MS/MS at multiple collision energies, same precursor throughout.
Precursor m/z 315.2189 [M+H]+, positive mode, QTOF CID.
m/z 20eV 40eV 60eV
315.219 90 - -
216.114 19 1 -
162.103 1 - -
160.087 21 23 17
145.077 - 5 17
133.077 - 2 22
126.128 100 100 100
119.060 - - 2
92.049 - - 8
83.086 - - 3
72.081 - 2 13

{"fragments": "216.114 C12H14N3O+, 160.087 C9H10N3+, 145.077 C9H9N2+, 133.077 C8H9N2+, 126.128 C8H16N+, 72.081 C4H10N+", "formula": "C18H26N4O", "name": "2-(azepan-1-yl)-N-[(1-methyl-1H-1,3-benzodiazol-2-yl)methyl]propanamide", "smiles": "CC(C(=O)NCc1nc2ccccc2n1C)N1CCCCCC1"}
